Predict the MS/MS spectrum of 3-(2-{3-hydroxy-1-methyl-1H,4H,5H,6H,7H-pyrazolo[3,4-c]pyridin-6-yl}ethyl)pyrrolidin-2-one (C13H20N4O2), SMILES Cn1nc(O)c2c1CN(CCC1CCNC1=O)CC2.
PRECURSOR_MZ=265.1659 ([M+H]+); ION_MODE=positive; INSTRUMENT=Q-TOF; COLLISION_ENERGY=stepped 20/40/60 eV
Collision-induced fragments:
[69.070:14]
[112.076:100]
[125.071:5]
[139.087:6]
[141.103:47]
[265.166:90]
Ion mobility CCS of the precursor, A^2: 161.1
